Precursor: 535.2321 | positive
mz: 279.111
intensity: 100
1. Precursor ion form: [2M+Na]+
2. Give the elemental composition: C15H16N2O2
3. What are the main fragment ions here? 279.111 C15H16N2NaO2+
4. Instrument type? Bruker timsTOF Pro 2
5. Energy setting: 20/40/60 eV combined
6. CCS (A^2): 223.1
